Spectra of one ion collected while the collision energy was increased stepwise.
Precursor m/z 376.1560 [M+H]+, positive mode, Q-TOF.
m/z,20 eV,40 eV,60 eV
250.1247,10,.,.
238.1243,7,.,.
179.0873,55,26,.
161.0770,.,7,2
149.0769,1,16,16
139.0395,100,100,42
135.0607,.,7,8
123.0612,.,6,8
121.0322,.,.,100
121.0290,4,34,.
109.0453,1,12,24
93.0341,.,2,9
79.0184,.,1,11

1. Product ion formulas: 179.0873 C11H12FO+, 149.0769 C10H10F+, 139.0395 C7H7O3+, 121.0290 C7H5O2+, 109.0453 C7H6F+
2. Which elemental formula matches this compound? C20H22FNO5
3. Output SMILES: N(C)(Cc1cc(C(=O)O)c(C)o1)C(=O)C1(c2ccc(F)cc2)CCOCC1
